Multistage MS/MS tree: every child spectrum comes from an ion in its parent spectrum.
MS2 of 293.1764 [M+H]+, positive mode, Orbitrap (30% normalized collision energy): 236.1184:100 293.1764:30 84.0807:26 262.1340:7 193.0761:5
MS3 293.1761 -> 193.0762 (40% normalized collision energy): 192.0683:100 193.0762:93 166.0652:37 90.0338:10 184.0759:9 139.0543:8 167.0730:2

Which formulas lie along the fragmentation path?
C18H21N4+ -(C5H12N2)-> C13H9N2+
Question: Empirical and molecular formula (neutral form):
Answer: C18H20N4
Question: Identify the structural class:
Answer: Dibenzodiazepines
Question: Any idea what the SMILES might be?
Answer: CN1CCN(C2=Nc3ccccc3Nc3ccccc32)CC1
Question: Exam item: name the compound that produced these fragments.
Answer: Deschloroclozapine
